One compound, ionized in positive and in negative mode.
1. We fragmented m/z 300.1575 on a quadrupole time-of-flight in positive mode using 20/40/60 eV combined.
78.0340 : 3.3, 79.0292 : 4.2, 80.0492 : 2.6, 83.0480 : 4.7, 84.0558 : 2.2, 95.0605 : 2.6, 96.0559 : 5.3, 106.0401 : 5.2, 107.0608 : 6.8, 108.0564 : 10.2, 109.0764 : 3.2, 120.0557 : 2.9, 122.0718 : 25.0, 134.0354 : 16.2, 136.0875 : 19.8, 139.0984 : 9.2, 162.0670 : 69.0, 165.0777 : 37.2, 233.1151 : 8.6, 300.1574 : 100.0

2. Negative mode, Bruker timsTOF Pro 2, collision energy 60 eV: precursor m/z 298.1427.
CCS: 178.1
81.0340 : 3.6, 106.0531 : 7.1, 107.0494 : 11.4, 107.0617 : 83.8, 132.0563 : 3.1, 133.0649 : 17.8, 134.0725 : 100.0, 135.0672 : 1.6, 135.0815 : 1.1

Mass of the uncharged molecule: 299.1502 from 300.1575 as [M+H]+; 299.1500 from 298.1427 as [M-H]-.
FORMULA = C14H17N7O
FRAGMENTS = from the [M+H]+ precursor, 165.0777 C7H9N4O+; 162.0670 C8H8N3O+; 136.0875 C7H10N3+; 134.0354 C6H4N3O+; 122.0718 C6H8N3+
SMILES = O=C(Nc1cnc(C2CC2)nc1)NC1CCc2ncnn2C1
